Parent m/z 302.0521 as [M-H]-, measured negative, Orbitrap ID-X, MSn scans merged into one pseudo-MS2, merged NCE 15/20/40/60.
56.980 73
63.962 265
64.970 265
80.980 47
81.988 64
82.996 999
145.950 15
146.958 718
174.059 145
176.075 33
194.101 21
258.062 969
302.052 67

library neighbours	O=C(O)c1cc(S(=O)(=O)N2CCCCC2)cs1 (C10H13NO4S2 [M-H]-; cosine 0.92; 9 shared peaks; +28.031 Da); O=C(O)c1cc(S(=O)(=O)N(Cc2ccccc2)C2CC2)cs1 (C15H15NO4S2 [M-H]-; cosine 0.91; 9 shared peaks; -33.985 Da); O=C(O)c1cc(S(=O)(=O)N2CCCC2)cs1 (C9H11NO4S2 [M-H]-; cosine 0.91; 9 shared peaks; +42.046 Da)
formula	C12H17NO4S2
smiles	CC1CCCN(S(=O)(=O)c2csc(C(=O)O)c2)CC1
